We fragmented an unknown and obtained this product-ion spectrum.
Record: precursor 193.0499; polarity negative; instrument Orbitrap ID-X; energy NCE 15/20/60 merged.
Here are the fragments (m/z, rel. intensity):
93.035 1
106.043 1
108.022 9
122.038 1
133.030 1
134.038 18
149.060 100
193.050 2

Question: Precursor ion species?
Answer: [M-H]-
Question: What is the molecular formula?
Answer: C10H10O4
Question: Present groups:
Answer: carboxylic acid, phenol, benzene ring
Question: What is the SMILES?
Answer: O=C(O)C1COc2c(O)cccc2C1
